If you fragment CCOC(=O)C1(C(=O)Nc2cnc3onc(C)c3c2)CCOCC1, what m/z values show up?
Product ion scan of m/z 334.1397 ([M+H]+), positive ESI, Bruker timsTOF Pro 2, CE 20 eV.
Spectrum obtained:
strong (>30%): 176.0461 334.1405
medium (5-30%): 127.0761 230.0933
weak (<5%): 99.0444 288.0984 306.1086
Ion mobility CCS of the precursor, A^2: 183.7
